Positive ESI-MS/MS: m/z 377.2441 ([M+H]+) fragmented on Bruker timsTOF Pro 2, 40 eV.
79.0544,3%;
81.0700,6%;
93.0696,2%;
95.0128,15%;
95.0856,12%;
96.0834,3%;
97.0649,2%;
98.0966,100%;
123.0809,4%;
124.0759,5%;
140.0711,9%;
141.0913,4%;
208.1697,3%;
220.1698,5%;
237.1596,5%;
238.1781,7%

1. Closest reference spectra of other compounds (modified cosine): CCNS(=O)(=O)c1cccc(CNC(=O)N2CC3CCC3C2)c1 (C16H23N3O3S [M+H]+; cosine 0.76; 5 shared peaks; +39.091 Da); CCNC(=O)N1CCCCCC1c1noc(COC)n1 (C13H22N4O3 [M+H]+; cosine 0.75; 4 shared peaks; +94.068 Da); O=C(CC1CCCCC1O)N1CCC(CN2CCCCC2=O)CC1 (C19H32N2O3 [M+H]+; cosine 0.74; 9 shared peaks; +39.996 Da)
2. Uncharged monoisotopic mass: 376.2362
3. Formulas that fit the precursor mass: C21H32N2O4 (+1.6 ppm), C16H32F4N2O3 (+5.1 ppm), C11H31ClF2N10 (-5.7 ppm), C21H35ClF2O (+6.3 ppm); 33 CHNOPSFCl formulas within 10 ppm
4. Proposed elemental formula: C21H32N2O4
5. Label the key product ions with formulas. 98.0966 C6H12N+, 95.0856 C7H11+, 95.0128 C5H3O2+
6. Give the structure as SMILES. CCN(C(=O)c1ccoc1)C1CCCN(C(=O)CCC2CCOCC2)CC1
